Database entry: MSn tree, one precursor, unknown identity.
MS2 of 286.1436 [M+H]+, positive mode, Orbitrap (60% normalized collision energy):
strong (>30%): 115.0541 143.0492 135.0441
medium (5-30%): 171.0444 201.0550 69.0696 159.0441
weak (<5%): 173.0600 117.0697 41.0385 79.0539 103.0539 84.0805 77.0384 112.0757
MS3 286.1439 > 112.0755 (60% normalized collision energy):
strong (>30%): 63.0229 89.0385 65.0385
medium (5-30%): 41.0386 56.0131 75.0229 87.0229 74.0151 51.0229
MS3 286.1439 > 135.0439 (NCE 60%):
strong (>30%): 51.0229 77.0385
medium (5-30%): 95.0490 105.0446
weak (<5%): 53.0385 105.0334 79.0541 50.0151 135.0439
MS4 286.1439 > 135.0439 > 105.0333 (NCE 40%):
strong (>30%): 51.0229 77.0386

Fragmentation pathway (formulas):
C17H20NO3+ -(C11H10O2)-> C6H10NO+
C17H20NO3+ -(C9H13NO)-> C8H7O2+ -(CH2O)-> C7H5O+
Suggest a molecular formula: C17H19NO3
Chemical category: Alkaloids and derivatives
Chemical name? piperine
Structural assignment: O=C(C=CC=Cc1ccc2c(c1)OCO2)N1CCCCC1
